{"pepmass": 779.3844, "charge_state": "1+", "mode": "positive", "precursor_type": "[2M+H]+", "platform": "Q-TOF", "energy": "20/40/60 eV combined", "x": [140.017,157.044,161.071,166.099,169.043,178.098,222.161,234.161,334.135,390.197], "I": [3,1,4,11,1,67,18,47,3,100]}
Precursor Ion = C38H55N10O4S2+
Formula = C19H27N5O2S
Groups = amide, lactam, pyrazole, thiazole
Smiles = CCc1ncc(C(=O)NCC2CC(=O)N(C(C)(C)C)C2c2cnn(C)c2)s1
